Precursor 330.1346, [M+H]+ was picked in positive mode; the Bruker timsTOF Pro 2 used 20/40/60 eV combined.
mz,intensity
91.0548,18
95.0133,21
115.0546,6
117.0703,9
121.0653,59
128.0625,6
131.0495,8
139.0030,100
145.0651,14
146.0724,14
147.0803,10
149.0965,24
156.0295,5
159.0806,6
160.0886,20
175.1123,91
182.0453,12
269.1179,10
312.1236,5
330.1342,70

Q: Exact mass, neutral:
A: 329.1263
Q: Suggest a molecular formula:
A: C18H19NO5
Q: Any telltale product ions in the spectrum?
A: 91.0548 = benzyl/tropylium
Q: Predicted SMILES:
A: COc1ccc2c(c1)CC(C)N(C(=O)c1ccc(C(=O)O)o1)C2C
